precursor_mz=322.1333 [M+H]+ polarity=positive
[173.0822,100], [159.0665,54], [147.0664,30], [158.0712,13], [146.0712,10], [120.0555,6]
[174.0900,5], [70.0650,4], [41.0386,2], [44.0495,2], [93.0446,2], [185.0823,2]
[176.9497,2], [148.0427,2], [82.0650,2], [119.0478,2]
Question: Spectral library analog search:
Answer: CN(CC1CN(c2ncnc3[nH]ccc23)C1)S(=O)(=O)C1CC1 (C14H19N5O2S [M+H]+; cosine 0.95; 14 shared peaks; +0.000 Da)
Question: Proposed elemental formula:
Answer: C14H19N5O2S
Question: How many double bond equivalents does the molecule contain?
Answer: 8
Question: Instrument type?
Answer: Orbitrap ID-X
Question: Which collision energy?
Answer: NCE 60
